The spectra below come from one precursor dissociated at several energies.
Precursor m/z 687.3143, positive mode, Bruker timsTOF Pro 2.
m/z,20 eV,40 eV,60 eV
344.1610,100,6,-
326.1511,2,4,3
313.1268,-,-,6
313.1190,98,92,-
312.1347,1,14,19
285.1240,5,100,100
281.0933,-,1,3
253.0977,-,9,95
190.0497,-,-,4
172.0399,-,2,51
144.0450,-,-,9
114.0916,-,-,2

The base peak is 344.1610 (C18H22N3O4+) when the collision energy is low and 285.1240 (C16H17N2O3+) when it is high.
ADDUCT: [2M+H]+
FORMULA: C18H21N3O4
SMILES: CNC(=O)C1(COC)CCCN1C(=O)c1cc2ccccc2c(=O)[nH]1
